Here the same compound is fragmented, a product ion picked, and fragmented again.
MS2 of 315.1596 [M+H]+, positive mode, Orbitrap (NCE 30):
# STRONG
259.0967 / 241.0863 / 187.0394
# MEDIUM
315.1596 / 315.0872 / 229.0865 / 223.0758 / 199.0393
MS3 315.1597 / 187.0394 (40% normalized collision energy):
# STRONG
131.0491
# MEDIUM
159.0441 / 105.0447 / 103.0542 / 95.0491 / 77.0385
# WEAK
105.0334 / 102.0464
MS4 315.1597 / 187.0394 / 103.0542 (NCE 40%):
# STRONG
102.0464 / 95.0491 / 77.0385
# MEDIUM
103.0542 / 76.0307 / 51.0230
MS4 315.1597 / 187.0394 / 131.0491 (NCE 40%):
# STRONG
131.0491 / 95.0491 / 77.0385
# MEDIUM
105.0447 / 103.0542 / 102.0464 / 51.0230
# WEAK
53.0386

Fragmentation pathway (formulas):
C19H23O4+, minus C8H16O gives C11H7O3+, minus C2O2 gives C9H7O+
Molecular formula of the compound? C19H22O4. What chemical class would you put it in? Coumarins and derivatives / Furanocoumarins. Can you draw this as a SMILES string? CC(C)=CCc1c2c(cc3ccc(=O)oc13)CC(C(C)(C)O)O2. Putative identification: 2-(2-hydroxypropan-2-yl)-9-(3-methylbut-2-enyl)-2,3-dihydrofuro[3,2-g]chromen-7-one.
